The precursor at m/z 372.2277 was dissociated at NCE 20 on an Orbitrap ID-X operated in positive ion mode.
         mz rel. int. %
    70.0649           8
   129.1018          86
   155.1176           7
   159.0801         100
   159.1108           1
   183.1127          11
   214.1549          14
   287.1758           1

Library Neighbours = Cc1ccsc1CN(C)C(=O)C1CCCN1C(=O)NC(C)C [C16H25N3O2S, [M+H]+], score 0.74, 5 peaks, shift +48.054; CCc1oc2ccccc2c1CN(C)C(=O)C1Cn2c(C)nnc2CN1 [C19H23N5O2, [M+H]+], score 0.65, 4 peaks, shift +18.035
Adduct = [M+H]+
Candidate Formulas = C11H27F2N9O3 (-0.2 ppm), C13H33N5O5S (+0.5 ppm), C21H29N3O3 (-1.3 ppm), C15H30N7O2P (+1.5 ppm), C14H29N9OS (-3.1 ppm); 20 CHNOPSFCl formulas within 5 ppm
Formula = C21H29N3O3
Rdbe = 9
Smiles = CCc1oc2ccccc2c1CN(C)C(=O)C1CCCN1C(=O)NC(C)C
